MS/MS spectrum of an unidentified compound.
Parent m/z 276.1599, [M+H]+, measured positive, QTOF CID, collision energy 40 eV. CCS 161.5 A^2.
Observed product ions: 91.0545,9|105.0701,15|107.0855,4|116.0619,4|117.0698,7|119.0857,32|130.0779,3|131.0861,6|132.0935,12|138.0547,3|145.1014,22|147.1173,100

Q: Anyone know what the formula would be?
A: C16H21NO3
Q: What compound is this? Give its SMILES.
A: Cc1cc(C)c(CCNC(=O)C2(C(=O)O)CC2)c(C)c1
Q: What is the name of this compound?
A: 1-{[2-(2,4,6-trimethylphenyl)ethyl]carbamoyl}cyclopropane-1-carboxylic acid
